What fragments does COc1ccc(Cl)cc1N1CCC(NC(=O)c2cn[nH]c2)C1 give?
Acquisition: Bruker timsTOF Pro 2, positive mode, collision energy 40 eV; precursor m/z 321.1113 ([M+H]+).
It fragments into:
[95.025, 88]
[147.069, 4]
[154.006, 8]
[155.014, 10]
[160.076, 5]
[164.082, 2]
[167.014, 21]
[170.038, 18]
[174.092, 3]
[175.100, 4]
[182.037, 5]
[194.037, 16]
[195.045, 35]
[208.054, 3]
[210.069, 100]
[227.096, 14]
